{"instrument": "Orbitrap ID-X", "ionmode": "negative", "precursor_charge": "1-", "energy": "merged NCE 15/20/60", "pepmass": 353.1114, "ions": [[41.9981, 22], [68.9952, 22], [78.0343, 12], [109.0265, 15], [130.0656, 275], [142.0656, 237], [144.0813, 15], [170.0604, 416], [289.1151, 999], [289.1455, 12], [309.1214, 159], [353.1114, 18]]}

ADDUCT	[M-H]-
FORMULA	C17H17F3N2O3
SMILES	Cc1cc2ccccc2n1CC(=O)N1CCC(C(=O)O)(C(F)(F)F)C1
